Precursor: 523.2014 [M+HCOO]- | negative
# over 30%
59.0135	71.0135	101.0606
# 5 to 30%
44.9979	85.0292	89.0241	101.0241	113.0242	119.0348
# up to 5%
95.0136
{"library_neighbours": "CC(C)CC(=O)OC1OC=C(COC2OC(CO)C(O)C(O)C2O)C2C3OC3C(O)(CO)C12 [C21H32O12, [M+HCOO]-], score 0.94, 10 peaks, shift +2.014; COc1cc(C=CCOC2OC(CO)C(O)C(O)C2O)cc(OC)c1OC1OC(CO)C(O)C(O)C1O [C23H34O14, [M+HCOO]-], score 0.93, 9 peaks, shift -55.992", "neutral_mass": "478.2050", "candidate_formulas": "C16H36FN4O7PS (+1.2 ppm), C19H41ClFN2O2PS2 (+2.6 ppm), C16H31ClF4N8S (+3.1 ppm), C21H34O12 (-3.8 ppm), C17H39ClN4O5S2 (-3.9 ppm); 125 CHNOPSFCl formulas within 5 ppm", "formula": "C21H34O12", "fragments": "101.0606 C5H9O2-, 71.0135 C3H3O2-, 59.0135 C2H3O2-", "diagnostic_ions": "113.0242 = hexuronic-acid or hexose ring fragment; 59.0135 = acetate or sugar cross-ring ion", "class": "Prenol lipids / Terpene glycosides", "np_class": "Terpenoids / Monoterpenoids / Iridoids monoterpenoids", "smiles": "CC(C)CC(=O)OC1OC=C(COC2OC(CO)C(O)C(O)C2O)C2CC(O)C(O)(CO)C12", "name": "Kanokoside B", "instrument": "Orbitrap ID-X", "collision_energy": "NCE 60%"}
